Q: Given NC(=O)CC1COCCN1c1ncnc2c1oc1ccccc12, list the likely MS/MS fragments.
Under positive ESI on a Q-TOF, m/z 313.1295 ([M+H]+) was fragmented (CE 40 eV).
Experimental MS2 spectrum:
212.0825, 999
254.0928, 571
185.0688, 492
313.1299, 317
198.0717, 198
226.0975, 136
225.0901, 129
184.0643, 88
